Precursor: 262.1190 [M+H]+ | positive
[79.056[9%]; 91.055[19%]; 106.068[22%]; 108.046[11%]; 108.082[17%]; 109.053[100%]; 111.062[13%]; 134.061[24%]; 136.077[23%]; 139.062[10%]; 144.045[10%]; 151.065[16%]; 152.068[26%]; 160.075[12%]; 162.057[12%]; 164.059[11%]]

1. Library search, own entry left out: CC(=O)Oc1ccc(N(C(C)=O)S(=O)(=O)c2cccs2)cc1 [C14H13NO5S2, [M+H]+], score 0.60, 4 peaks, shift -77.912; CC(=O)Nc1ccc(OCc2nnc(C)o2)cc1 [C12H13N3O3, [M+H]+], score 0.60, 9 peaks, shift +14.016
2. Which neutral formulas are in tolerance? C13H15N3O3 (+1.5 ppm), C11H17F2N3S (+2.3 ppm), C8H16ClN7O (+4.7 ppm), C13H15F4N (-9.0 ppm); 15 CHNOPSFCl formulas within 10 ppm
3. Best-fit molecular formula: C13H15N3O3
4. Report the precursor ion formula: C13H16N3O3+
5. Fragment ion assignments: 136.077 C8H10NO+; 134.061 C8H8NO+; 109.053 C6H7NO+
6. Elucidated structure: c1(C)noc(C(C)Oc2ccc(NC(C)=O)cc2)n1
7. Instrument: Bruker timsTOF Pro 2
8. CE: 40 eV
9. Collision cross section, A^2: 176.5
